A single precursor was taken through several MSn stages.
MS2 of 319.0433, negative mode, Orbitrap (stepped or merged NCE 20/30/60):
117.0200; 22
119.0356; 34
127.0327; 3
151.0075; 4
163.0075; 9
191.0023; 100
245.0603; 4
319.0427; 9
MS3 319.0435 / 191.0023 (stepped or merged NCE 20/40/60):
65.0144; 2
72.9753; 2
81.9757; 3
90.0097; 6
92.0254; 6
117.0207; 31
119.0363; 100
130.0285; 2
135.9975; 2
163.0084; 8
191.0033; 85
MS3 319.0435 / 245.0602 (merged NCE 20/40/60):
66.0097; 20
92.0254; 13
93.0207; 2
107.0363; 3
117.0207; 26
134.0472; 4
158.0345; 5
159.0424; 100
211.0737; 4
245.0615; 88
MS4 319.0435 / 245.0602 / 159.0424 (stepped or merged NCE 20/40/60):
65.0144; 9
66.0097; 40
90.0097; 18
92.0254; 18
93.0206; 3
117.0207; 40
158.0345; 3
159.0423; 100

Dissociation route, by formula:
C12H11N6OS2-, minus C5H8N2S gives C7H3N4OS-
ADDUCT: [M-H]-
FORMULA: C12H12N6OS2
SMILES: Cc1nc(NC(=O)CSc2ncnc3nc[nH]c23)sc1C
